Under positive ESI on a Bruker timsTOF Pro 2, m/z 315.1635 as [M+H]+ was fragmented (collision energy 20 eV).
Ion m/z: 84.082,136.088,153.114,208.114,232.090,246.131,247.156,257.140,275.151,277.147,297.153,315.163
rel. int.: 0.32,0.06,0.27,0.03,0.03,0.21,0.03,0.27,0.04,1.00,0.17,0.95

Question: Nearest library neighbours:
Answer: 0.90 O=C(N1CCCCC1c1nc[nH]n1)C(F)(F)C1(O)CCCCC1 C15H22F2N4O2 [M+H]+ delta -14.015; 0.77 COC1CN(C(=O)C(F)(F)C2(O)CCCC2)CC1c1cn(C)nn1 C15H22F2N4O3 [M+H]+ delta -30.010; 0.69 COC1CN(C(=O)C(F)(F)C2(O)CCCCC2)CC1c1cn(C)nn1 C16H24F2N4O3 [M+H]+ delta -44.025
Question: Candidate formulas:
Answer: C18H28Cl2 (-1.9 ppm), C14H20F2N4O2 (+2.5 ppm), C13H25ClF2N2O2 (-3.3 ppm), C9H23FN6O3S (+8.2 ppm); 31 CHNOPSFCl formulas within 10 ppm
Question: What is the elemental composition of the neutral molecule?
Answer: C14H20F2N4O2
Question: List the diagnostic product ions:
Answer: 84.082 = tetrahydropyridinium (piperidine type)
Question: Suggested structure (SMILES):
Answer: O=C(N1CCCCC1c1nc[nH]n1)C(F)(F)C1(O)CCCC1
